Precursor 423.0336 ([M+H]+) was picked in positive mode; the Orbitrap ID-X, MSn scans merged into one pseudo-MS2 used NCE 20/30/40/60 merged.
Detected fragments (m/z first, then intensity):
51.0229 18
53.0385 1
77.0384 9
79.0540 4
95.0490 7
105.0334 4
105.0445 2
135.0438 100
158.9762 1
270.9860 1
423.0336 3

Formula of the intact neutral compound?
C19H16Cl2N2O3S
Please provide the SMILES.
OCc1cnc(SCc2ccc(Cl)cc2Cl)n1Cc1ccc2c(c1)OCO2
